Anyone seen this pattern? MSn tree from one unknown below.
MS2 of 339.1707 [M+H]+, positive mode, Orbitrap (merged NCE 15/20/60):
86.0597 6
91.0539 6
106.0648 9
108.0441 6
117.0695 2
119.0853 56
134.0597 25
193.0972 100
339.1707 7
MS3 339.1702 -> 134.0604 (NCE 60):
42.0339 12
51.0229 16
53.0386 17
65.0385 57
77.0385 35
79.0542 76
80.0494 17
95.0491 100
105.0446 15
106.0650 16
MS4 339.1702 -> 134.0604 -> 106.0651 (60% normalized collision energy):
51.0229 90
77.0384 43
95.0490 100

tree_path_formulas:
C20H23N2O3+ -(C12H15NO2)-> C8H8NO+ -(CO)-> C7H8N+
Question: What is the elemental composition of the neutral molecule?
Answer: C20H22N2O3
Question: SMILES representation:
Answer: CNC(=O)C1CN(C(=O)Cc2cc(C)ccc2C)c2ccccc2O1
